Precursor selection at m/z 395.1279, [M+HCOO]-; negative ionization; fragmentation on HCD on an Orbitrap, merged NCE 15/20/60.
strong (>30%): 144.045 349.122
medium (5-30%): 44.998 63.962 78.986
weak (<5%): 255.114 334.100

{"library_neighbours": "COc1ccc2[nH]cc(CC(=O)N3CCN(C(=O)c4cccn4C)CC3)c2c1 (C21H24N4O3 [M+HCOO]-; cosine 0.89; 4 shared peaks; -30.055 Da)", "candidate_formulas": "C16H24ClFO5 (+0.2 ppm), C20H19ClN4 (-0.4 ppm), C15H24FO6P (+0.7 ppm), C17H22N2O4S (-0.9 ppm), C25H18O2 (-2.8 ppm); 45 CHNOPSFCl formulas within 5 ppm", "formula": "C17H22N2O4S", "fragments": "349.122 C17H21N2O4S-; 334.100 C16H18N2O4S-; 144.045 C9H6NO-; 78.986 CH3O2S-; 63.962 O2S-", "neutral_losses": "CH2O2 (formic acid from the adduct) to 349.122", "smiles": "c1cc2[nH]cc(CC(=O)N3CCC(CS(C)(=O)=O)C3)c2cc1OC"}
